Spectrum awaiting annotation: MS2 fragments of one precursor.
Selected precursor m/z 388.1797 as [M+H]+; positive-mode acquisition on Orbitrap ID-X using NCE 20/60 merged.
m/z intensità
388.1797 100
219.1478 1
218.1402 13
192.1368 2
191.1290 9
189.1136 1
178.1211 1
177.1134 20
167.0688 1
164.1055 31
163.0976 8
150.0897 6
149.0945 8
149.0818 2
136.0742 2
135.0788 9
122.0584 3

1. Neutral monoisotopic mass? 387.1729
2. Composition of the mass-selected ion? C19H26N5O2S+
3. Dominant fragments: 218.1402 C11H16N5+, 191.1290 C10H15N4+, 177.1134 C9H13N4+, 164.1055 C8H12N4+, 163.0976 C8H11N4+, 150.0897 C7H10N4+, 149.0945 C8H11N3+, 135.0788 C7H9N3+
4. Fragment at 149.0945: C8H11N3+
5. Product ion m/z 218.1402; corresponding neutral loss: C8H10O2S
6. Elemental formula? C19H25N5O2S
7. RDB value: 10
8. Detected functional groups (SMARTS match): sulfonamide, benzene ring, piperazine
9. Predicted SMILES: c1c(S(=O)(=O)N2CCN(C3=CC4=NC(C)CN4C=N3)CC2)ccc(C)c1C
10. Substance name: 1-(3,4-DIMETHYLBENZENESULFONYL)-4-{2-METHYL-2H,3H-IMIDAZO[1,2-C]PYRIMIDIN-7-YL}PIPERAZINE
